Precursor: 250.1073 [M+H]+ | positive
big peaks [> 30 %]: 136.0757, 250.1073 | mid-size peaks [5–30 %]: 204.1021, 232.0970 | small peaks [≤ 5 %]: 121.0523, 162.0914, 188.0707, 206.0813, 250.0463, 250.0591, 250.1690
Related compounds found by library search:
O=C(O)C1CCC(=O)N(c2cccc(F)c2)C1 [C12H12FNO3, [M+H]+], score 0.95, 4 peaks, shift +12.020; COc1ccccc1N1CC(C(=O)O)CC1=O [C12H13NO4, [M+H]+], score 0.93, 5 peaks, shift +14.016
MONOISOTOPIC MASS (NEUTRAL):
249.1001
Formula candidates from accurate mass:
C13H15NO4 (-0.3 ppm), C11H17F2NOS (+0.5 ppm), C8H16ClN5O2 (+3.1 ppm), C10H16FNO5 (-4.9 ppm); 6 CHNOPSFCl formulas within 5 ppm
Neutral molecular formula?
C13H15NO4
Product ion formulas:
232.0970 C13H14NO3+, 204.1021 C12H14NO2+, 136.0757 C8H10NO+
Annotated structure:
COc1ccccc1N1CC(C(=O)O)CCC1=O
MS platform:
Orbitrap ID-X
Which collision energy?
20% (normalized)
